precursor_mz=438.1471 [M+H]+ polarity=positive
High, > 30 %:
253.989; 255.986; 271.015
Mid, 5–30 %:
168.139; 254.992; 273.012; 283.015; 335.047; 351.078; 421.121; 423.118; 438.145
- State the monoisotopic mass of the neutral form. 437.1385
- Assigned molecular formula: C20H25Cl2N5O2
- Assign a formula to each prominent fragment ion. 271.015 C10H9Cl2N4O+, 253.989 C10H6Cl2N3O+, 168.139 C10H18NO+
- Proposed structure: Cc1nc(C(=O)N2CCC(C3OCCCC3N)CC2)nn1-c1c(Cl)cccc1Cl
- Name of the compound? 2-{1-[1-(2,6-dichlorophenyl)-5-methyl-1H-1,2,4-triazole-3-carbonyl]piperidin-4-yl}oxan-3-amine
- MS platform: Bruker timsTOF Pro 2
- Which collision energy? 40 eV
- Collision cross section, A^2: 204.4
